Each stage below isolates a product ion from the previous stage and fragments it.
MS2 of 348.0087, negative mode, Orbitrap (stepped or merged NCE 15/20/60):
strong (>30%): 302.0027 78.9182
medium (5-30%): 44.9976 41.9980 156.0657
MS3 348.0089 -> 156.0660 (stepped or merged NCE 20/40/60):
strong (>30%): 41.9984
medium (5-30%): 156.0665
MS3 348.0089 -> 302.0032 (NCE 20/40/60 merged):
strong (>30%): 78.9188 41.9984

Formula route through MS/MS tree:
C12H15BrNO6- -(C5H5BrO3)-> C7H10NO3-
C12H15BrNO6- -(CH2O2)-> C11H13BrNO4-
Adduct: [M+HCOO]-
Formula: C11H14BrNO4
Smiles: O=C(NCC1(O)CCOCC1)c1ccc(Br)o1
